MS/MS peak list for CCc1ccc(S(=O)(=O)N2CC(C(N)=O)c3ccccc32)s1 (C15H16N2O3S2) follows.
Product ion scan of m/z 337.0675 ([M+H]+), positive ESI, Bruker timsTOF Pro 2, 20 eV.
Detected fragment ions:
118.066  437 / 145.078  27 / 162.079  1000 / 174.991  38 /
292.045  116
Collision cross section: 172.6
